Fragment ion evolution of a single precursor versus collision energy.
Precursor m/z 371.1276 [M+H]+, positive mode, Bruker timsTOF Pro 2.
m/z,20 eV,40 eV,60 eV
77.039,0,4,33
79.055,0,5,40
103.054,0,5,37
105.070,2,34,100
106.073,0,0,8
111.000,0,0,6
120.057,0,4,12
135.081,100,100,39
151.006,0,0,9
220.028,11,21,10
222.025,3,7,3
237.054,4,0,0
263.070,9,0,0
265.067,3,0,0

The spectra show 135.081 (C9H11O+) as the strongest signal at low energy, with 105.070 (C8H9+) taking its place at high energy.
{"fragments": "220.028 C10H7ClN3O+, 135.081 C9H11O+, 105.070 C8H9+, 103.054 C8H7+, 79.055 C6H7+, 77.039 C6H5+", "formula": "C19H19ClN4O2", "smiles": "COc1ccccc1C(C)NC(=O)c1nn(-c2cccc(Cl)c2)nc1C"}
